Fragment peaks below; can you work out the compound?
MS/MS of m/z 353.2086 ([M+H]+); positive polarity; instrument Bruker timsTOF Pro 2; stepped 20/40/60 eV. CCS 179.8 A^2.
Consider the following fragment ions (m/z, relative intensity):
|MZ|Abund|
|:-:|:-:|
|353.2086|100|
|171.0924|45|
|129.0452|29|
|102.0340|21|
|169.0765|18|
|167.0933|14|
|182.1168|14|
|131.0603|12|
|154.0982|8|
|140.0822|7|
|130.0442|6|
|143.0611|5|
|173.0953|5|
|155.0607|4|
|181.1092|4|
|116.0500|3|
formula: C19H24N6O
smiles: CN(C)c1nc(CN(C)C2CCN(c3ccc(C#N)cc3)C2)cc(=O)[nH]1
